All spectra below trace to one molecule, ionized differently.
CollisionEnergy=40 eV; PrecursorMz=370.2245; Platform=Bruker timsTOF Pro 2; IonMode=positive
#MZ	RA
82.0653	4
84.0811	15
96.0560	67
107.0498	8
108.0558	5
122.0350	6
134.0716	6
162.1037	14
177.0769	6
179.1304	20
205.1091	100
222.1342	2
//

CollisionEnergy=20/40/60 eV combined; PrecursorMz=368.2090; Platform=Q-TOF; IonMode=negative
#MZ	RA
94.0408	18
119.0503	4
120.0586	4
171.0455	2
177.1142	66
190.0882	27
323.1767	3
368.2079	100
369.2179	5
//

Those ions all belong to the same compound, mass 369.2172 from 370.2245 as [M+H]+, 369.2163 from 368.2090 as [M-H]-.
- What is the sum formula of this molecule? C20H27N5O2
- Peak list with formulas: from the [M+H]+ precursor, 205.1091 C10H13N4O+, 179.1304 C9H15N4+, 162.1037 C9H12N3+, 96.0560 C4H6N3+, 84.0811 C5H10N+
- Best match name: N-[4-(4-hydroxyphenyl)butan-2-yl]-4-[(pyridazin-3-yl)amino]piperidine-1-carboxamide
- Structure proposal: CC(CCc1ccc(O)cc1)NC(=O)N1CCC(Nc2cccnn2)CC1
